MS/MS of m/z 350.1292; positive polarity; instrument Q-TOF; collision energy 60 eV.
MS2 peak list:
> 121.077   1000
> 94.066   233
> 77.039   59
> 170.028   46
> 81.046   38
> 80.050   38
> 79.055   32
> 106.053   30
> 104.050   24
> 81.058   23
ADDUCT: [M+H]+
DIAGNOSTIC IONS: 77.039 = phenyl
FORMULA: C15H19N5O3S
SMILES: NS(=O)(=O)c1cccc(CNC(=O)NC2CCCc3cn[nH]c32)c1
NAME: 1-[(3-sulfamoylphenyl)methyl]-3-(4,5,6,7-tetrahydro-1H-indazol-7-yl)urea
